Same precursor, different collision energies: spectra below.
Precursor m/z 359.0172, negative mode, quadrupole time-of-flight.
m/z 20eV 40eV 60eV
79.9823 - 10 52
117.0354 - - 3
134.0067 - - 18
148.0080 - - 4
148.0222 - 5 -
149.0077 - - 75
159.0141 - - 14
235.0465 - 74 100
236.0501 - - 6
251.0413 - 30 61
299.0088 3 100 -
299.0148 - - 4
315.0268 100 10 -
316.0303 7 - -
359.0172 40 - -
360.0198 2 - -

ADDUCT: [M-H]-
FORMULA: C16H12N2O4S2
NAME: 3-[4-(4-sulfamoylphenyl)-1,3-thiazol-2-yl]benzoic acid
SMILES: c1(-c2nc(-c3ccc(S(N)(=O)=O)cc3)cs2)cccc(C(=O)O)c1
